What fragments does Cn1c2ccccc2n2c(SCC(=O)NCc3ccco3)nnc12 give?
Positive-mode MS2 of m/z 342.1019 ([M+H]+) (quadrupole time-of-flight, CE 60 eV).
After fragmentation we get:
**high, over 30%** 81.035 119.061 131.061 160.010 175.033
**mid, 5 to 30%** 77.041 92.051 102.035 104.050 118.054 129.045 134.007 146.072 174.025 189.037
**low, up to 5%** 148.022
